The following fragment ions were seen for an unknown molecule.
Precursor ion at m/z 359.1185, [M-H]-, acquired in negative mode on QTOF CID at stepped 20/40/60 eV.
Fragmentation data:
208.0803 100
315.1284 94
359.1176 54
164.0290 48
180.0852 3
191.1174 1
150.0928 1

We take [M-H]-, so the intact neutral weighs 359.1185 + 1.0073 = 360.1258 Da.
Mass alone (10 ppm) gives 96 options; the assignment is C17H20N4O3S, error +0.5 ppm, RDBE 10.
Main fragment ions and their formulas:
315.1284 C16H19N4OS-, loss of carbon dioxide (CO2)
164.0290 C7H6N3S-, loss of C10H13NO3
Product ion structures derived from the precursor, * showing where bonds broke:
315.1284 *C1CC2CCCCC2N1C(=O)c1cnc(-c2cnn(C)c2)s1
164.0290 *c1cnc(-c2cnn(C)c2)s1
The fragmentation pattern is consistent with Cn1cc(-c2ncc(C(=O)N3C(C(=O)O)CC4CCCCC43)s2)cn1, formula C17H20N4O3S.
